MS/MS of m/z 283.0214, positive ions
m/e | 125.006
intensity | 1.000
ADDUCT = [M+H]+
NEUTRAL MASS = 282.0133
CANDIDATE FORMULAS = C11H10N2O3S2 (+3.0 ppm), C7H9F2N4O2PS (-3.8 ppm), C14H6F4S (+5.3 ppm), C12H11O4PS (+9.1 ppm); 63 CHNOPSFCl formulas within 10 ppm
FORMULA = C11H10N2O3S2
SMILES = O=C(NCc1nc(C(=O)O)cs1)c1cscc1C
INSTRUMENT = Bruker timsTOF Pro 2
COLLISION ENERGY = 20 eV
CCS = 162.2
